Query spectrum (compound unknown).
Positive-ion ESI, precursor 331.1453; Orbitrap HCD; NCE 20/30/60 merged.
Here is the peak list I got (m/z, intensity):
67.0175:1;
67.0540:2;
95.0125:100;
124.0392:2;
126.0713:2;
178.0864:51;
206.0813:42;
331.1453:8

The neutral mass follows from [M+H]+ as 331.1453 - 1.0073 = 330.1380 Da.
Neutral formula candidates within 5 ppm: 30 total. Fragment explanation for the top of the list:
C18H19FN2O3 +0.2 ppm, 100%
C13H20ClFN6O +2.8 ppm, 100%
C15H20F2N2O4 -3.3 ppm, 100%
Explained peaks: C18H19FN2O3 ties C15H20F2N2O4. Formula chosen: C18H19FN2O3 (+0.2 ppm, RDBE 10).
Here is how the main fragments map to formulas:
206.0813 C11H12NO3+, loss of C7H8FN
178.0864 C10H12NO2+, loss of C8H8FNO
95.0125 C5H3O2+, loss of C13H17FN2O
Likely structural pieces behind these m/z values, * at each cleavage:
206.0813 *C(=O)C1CCN(C(=O)c2ccoc2)CC1
178.0864 *C1CCN(C(=O)c2ccoc2)CC1
95.0125 *C(=O)c1ccoc1
The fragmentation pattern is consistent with CN(C(=O)C1CCN(C(=O)c2ccoc2)CC1)c1ccccc1F, formula C18H19FN2O3.
